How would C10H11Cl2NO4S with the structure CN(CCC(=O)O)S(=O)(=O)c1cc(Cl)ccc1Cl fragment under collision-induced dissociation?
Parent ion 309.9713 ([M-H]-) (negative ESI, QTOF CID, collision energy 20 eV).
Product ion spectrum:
S over 30%: [237.950]
M 5 to 30%: [173.989 237.987]
Collision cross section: 177.4
